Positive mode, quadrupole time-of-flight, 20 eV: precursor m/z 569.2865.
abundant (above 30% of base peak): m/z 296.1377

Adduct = [2M+Na]+
Formula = C15H19N3O2
Fragments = 296.1377 C15H19N3NaO2+
